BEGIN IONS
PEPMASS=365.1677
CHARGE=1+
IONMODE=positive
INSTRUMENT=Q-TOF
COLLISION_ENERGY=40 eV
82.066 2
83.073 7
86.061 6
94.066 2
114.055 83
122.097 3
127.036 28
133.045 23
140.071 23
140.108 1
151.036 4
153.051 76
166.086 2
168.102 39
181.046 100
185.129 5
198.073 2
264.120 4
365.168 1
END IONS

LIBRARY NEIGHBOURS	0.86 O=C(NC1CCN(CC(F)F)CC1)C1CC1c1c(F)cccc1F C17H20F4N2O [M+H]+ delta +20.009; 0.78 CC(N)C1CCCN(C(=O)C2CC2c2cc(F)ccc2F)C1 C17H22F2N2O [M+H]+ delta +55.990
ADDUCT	[M+H]+
FORMULA	C19H22F2N2O3
PRECURSOR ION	C19H23F2N2O3+
FRAGMENTS	181.046 C10H7F2O+, 153.051 C9H7F2+, 114.055 C5H8NO2+
SMILES	O=C(NC1CCN(C2CCOC2=O)CC1)C1CC1c1c(F)cccc1F
